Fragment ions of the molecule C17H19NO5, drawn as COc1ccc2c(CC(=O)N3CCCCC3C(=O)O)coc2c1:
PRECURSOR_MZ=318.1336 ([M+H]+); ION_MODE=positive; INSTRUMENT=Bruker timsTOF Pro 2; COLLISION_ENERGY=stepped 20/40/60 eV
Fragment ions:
77.039 4 C6H5+
84.081 65 C5H10N+
90.046 5 C7H6+
103.055 5 C8H7+
118.042 11 C8H6O+
128.070 5 C6H10NO2+
130.087 93 C6H12NO2+
133.066 19 C9H9O+
146.037 7 C9H6O2+
161.060 100 C10H9O2+
272.129 32 C16H18NO3+
318.135 25 C17H20NO5+
CCS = 174.3
